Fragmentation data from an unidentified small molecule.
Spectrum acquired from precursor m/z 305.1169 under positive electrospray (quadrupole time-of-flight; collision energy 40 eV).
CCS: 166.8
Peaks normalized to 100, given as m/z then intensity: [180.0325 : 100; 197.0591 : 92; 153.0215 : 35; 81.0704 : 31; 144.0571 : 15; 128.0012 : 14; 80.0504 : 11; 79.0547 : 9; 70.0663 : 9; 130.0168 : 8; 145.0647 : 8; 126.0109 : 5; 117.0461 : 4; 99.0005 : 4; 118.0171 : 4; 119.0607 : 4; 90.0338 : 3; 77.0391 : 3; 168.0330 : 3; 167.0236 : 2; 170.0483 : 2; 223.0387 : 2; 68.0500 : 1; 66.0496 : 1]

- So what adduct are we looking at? [M+H]+
- Monoisotopic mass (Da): 304.1091
- Product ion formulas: 197.0591 C8H10ClN4+, 180.0325 C8H7ClN3+, 90.0338 C6H4N+, 81.0704 C6H9+, 80.0504 C5H6N+, 79.0547 C6H7+, 70.0663 C4H8N+
- Neutral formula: C15H17ClN4O
- Please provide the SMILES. C1C=CCC(C(=O)NCCc2cnc3c(Cl)cnn3c2)C1
